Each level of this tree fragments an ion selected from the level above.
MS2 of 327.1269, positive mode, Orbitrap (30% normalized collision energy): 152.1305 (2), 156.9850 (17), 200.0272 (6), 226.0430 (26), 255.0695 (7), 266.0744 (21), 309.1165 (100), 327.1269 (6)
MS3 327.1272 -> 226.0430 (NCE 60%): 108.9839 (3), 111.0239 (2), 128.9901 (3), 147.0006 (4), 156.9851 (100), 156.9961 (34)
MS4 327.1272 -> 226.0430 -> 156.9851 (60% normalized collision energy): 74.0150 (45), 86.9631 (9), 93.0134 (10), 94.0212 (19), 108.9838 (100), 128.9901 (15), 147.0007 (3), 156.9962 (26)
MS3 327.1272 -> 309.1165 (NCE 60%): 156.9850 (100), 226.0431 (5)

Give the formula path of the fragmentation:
C16H21ClFN2O2+ -(C5H11NO)-> C11H10ClFNO+ -(C4H7N)-> C7H3ClFO+
C16H21ClFN2O2+ -(H2O)-> C16H19ClFN2O+
Which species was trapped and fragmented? [M+H]+. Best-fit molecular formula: C16H20ClFN2O2. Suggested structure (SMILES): O=C(c1c(F)cccc1Cl)N1CCN(CC(O)C2CC2)CC1.
